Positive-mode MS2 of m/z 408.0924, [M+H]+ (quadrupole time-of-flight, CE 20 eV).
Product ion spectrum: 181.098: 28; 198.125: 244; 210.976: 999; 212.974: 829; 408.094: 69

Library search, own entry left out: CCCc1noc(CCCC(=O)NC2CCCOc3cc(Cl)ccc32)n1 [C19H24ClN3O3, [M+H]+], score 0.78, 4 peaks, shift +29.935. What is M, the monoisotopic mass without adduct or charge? 407.0845. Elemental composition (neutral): C18H22BrN3O3. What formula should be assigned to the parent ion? C18H23BrN3O3+. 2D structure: CC(C)(C)c1noc(CCC(=O)NC2CCOc3c(Br)cccc32)n1.
